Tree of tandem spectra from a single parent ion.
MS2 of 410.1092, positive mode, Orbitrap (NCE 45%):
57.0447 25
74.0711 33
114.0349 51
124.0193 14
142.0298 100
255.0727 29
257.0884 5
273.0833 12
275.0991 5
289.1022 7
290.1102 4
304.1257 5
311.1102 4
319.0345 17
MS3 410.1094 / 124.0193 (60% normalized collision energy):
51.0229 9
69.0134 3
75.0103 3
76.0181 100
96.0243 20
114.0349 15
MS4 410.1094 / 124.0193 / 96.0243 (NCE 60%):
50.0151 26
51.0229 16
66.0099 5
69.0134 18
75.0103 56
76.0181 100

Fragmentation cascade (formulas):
C17H18F2N5O3S+, minus C11H15FN4O2S gives C6H3FNO+, minus CO gives C5H3FN+
adduct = [M+H]+
formula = C17H17F2N5O3S
name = Verubecestat
smiles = CN1C(N)=NC(C)(c2cc(NC(=O)c3ccc(F)cn3)ccc2F)CS1(=O)=O
